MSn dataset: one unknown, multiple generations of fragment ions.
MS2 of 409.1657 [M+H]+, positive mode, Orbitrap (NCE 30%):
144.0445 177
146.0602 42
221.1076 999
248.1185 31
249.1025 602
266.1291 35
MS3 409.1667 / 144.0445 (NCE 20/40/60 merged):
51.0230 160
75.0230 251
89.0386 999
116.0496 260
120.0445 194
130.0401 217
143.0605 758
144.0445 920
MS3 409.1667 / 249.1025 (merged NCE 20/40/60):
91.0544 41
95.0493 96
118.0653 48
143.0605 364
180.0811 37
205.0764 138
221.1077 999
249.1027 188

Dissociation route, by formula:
C25H21N4O2+, minus C16H15N3O gives C9H6NO+
C25H21N4O2+, minus C9H8N2O gives C16H13N2O+
formula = C25H20N4O2
smiles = CN1C(=O)C(NC(=O)c2cc3ccccc3[nH]2)N=C(c2ccccc2)c2ccccc21
name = Devazepide
